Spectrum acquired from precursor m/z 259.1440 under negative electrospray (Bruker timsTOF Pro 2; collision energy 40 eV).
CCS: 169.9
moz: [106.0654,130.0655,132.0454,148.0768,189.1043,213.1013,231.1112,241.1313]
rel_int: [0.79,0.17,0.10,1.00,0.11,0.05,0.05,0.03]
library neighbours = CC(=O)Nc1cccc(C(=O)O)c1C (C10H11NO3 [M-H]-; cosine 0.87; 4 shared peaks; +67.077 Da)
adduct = [M-H]-
formula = C15H20N2O2
precursor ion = C15H19N2O2-
smiles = CC(=O)Nc1cccc(C(=O)NC2(C)CCC2)c1C
